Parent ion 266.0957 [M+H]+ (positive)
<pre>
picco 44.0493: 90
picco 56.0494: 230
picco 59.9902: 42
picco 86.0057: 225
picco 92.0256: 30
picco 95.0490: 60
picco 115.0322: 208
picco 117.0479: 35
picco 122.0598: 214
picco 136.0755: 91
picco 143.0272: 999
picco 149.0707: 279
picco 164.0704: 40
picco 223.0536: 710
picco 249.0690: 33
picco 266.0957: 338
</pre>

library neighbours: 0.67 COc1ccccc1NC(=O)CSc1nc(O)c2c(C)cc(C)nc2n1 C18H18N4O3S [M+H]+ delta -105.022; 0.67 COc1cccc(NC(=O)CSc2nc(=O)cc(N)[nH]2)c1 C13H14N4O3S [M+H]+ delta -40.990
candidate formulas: C12H15N3O2S (-0.3 ppm), C10H9F2N7 (-1.2 ppm), C7H16ClN7S (+2.9 ppm); 11 CHNOPSFCl formulas within 5 ppm
formula: C12H15N3O2S
fragments: 223.0536 C10H11N2O2S+, 143.0272 C5H7N2OS+, 122.0598 C7H8NO+, 86.0057 C3H4NS+, 56.0494 C3H6N+
groups: amide; methoxy; thioether; benzene ring
smiles: COc1ccc(NC(=O)CSC2=NCCN2)cc1
instrument: Orbitrap ID-X, MSn scans merged into one pseudo-MS2
collision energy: NCE 20/30/40/60 merged
